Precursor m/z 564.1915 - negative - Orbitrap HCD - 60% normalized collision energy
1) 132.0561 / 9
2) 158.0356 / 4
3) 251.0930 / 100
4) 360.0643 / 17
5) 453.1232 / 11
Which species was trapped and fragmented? [M-H]-. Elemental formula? C31H28ClN7O2. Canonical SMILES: CN(C)CC=CC(=O)Nc1ccc(C(=O)Nc2cccc(Nc3ncc(Cl)c(-c4c[nH]c5ccccc45)n3)c2)cc1. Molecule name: THZ1.
